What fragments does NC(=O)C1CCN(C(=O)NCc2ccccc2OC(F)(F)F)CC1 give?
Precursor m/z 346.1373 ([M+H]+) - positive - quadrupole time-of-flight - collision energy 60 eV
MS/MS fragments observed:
mz=65.039, int=5, label=C5H5+; mz=67.055, int=28, label=C5H7+; mz=69.070, int=12, label=C5H9+; mz=77.039, int=8, label=C6H5+; mz=82.065, int=6, label=C5H8N+; mz=83.029, int=13; mz=84.081, int=100, label=C5H10N+; mz=93.057, int=5, label=C6H7N+; mz=94.065, int=31, label=C6H8N+; mz=109.045, int=62; mz=110.060, int=14, label=C6H8NO+; mz=112.076, int=91, label=C6H10NO+
